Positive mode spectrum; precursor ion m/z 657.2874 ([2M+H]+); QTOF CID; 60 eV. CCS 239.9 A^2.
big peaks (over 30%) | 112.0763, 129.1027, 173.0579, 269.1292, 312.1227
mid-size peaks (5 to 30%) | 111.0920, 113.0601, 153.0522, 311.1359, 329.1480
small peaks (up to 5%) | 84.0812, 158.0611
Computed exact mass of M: 328.1399. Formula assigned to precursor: C32H39F6N4O4+. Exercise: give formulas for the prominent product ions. 129.1027 C6H13N2O+, 112.0763 C6H10NO+, 111.0920 C6H11N2+, 84.0812 C5H10N+. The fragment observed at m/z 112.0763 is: C6H10NO+. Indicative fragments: 84.0812 = tetrahydropyridinium (piperidine type). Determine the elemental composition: C16H19F3N2O2. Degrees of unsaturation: 7. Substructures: amide, lactam, benzene ring, trifluoromethyl. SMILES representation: CC1NC(=O)CCC1NC(=O)CCc1ccccc1C(F)(F)F.
